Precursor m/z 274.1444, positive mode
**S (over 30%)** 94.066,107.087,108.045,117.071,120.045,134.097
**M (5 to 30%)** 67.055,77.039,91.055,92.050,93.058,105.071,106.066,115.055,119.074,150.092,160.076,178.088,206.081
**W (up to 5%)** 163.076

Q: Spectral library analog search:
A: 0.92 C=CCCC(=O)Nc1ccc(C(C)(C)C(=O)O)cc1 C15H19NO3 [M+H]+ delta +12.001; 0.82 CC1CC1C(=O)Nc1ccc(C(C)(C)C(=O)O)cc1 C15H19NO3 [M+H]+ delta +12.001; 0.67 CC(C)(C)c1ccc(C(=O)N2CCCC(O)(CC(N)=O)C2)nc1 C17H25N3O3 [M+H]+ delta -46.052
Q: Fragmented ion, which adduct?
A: [M+H]+
Q: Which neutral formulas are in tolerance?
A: C9H19N7OS (-0.2 ppm), C7H21FN5O3P (+1.9 ppm), C16H19NO3 (+2.3 ppm), C11H19F4NO2 (+7.1 ppm); 13 CHNOPSFCl formulas within 10 ppm
Q: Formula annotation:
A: C16H19NO3
Q: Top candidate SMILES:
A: CC(C)(C(=O)O)c1ccc(NC(=O)C2CC=CC2)cc1
Q: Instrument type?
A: Bruker timsTOF Pro 2
Q: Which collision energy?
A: 40 eV
Q: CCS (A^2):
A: 171.2
